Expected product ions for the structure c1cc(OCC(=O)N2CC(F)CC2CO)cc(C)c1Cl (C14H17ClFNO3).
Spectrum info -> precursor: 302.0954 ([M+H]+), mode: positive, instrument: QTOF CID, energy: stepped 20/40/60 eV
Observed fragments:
ms2 = [(89.039,25),(91.055,30),(102.072,71),(120.082,23),(125.016,82),(130.067,28),(132.082,50),(143.074,27),(155.026,43),(284.086,40),(302.096,100)]
Collision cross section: 170.0
